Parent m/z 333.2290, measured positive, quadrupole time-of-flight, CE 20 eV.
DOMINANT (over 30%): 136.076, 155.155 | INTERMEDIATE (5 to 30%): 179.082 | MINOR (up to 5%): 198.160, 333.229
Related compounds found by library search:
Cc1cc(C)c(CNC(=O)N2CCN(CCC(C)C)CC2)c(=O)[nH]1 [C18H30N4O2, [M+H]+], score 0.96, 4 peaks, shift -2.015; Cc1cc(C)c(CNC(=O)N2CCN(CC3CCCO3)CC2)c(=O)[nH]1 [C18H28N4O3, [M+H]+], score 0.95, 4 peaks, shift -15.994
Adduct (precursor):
[M+H]+
Which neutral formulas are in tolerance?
C18H28N4O2 (+1.5 ppm), C15H29FN4O3 (-1.9 ppm), C16H33N2O3P (-3.5 ppm), C13H29ClN8 (+4.1 ppm), C13H28F4N4O (+5.4 ppm); 15 CHNOPSFCl formulas within 10 ppm
Molecular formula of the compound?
C18H28N4O2
Can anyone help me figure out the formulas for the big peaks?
179.082 C9H11N2O2+; 155.155 C9H19N2+; 136.076 C8H10NO+
Give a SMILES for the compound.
Cc1cc(C)c(CNC(=O)N2CCN(C3CCCC3)CC2)c(=O)[nH]1
